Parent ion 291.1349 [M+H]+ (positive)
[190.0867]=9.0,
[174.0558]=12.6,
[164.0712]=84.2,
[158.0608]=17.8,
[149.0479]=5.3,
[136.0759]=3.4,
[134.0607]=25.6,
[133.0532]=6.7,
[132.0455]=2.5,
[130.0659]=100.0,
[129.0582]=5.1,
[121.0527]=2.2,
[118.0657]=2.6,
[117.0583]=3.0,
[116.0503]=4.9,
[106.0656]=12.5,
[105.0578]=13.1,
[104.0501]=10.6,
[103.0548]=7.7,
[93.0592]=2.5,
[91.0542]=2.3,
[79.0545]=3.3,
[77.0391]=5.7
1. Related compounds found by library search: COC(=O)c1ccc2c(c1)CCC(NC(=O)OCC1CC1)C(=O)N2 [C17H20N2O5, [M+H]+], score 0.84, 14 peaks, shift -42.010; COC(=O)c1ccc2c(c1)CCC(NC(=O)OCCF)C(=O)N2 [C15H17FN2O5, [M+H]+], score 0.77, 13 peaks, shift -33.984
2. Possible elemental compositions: C15H18N2O4 (+3.3 ppm), C13H20F2N2OS (+4.1 ppm), C13H15FN6O (-5.2 ppm), C10H19ClN6O2 (+6.3 ppm); 30 CHNOPSFCl formulas within 10 ppm
3. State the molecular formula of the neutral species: C15H18N2O4
4. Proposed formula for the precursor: C15H19N2O4+
5. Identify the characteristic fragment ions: 77.0391 = phenyl
6. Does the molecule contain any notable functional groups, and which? ester, amide, lactam, methoxy, benzene ring
7. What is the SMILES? CCC(=O)NC1CCc2cc(C(=O)OC)ccc2NC1=O
8. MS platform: Bruker timsTOF Pro 2
9. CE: 60 eV
10. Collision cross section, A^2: 169.6
